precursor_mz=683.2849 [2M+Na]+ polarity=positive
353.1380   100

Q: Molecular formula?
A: C20H18N4O
Q: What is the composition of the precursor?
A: C40H36N8NaO2+
Q: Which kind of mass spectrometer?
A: Bruker timsTOF Pro 2
Q: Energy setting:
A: 20 eV
Q: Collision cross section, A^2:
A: 249.1
